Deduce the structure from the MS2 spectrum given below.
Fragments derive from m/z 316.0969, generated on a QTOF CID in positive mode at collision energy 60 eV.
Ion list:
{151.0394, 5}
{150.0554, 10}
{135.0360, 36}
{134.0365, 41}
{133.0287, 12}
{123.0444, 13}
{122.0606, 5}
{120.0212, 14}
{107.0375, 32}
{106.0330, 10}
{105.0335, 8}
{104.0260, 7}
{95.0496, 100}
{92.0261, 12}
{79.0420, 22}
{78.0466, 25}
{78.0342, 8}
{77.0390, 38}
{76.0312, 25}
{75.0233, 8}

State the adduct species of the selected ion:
[M+H]+
Calc. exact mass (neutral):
315.0889
Deduce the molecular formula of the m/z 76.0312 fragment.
C6H4+
Is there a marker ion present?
105.0335 = benzoyl, 77.0390 = phenyl
Composition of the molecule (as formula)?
C12H17N3O5S
Name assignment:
2-methoxy-5-{methyl[(methylcarbamoyl)methyl]sulfamoyl}benzamide
2D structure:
CNC(=O)CN(C)S(=O)(=O)c1ccc(OC)c(C(N)=O)c1
